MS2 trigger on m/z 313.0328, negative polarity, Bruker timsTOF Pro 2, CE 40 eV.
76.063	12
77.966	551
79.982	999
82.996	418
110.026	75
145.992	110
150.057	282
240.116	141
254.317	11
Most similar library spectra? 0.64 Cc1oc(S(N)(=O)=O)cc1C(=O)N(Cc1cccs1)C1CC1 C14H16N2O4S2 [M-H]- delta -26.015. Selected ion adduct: [M-H]-. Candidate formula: C12H14N2O4S2. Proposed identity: 5-sulfamoyl-N-[1-(thiophen-2-yl)propyl]furan-3-carboxamide. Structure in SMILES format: CCC(NC(=O)c1coc(S(N)(=O)=O)c1)c1cccs1.
